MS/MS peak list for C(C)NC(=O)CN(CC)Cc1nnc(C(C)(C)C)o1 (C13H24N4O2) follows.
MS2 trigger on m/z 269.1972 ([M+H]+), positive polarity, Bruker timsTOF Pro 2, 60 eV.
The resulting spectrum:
strong (>30%): 86.0603 [C4H8NO+] 72.0811 [C4H10N+] 70.0650 [C4H8N+]
medium (5-30%): 71.0731 [C4H9N+] 143.1203 [C7H15N2O+] 69.0445 [C3H5N2+] 88.0765 [C4H10NO+] 98.0593 [C5H8NO+] 79.0548
weak (<5%): 97.0743 100.0767 [C5H10NO+] 106.0652 156.0701 84.0694 [C4H8N2+] 113.1069 [C6H13N2+]
Collision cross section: 168.9
